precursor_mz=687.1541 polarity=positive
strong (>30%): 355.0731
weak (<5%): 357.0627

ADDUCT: [2M+Na]+
FORMULA: C16H16N2O4S
PRECURSOR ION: C32H32N4NaO8S2+
RDBE: 10
INSTRUMENT: Bruker timsTOF Pro 2
COLLISION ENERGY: stepped 20/40/60 eV
CCS: 242.8
